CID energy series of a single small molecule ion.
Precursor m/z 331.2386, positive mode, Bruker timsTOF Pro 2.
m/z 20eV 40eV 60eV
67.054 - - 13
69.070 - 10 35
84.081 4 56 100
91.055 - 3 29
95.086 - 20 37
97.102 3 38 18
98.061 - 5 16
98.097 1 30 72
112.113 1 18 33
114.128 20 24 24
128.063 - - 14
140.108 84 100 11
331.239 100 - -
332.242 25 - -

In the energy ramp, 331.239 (C20H31N2O2+) starts as the base peak and 84.081 (C5H10N+) ends as it.
- which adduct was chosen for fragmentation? [M+H]+
- Give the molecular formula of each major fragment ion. 140.108 C8H14NO+, 128.063 C10H8+, 114.128 C7H16N+, 112.113 C7H14N+, 98.097 C6H12N+, 98.061 C5H8NO+, 97.102 C7H13+, 95.086 C7H11+
- From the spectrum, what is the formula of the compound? C20H30N2O2
- Give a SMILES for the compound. CC1CCCN(C(=O)NCC2(c3ccccc3)CCOCC2)CC1
- Chemical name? 4-methyl-N-[(4-phenyloxan-4-yl)methyl]azepane-1-carboxamide
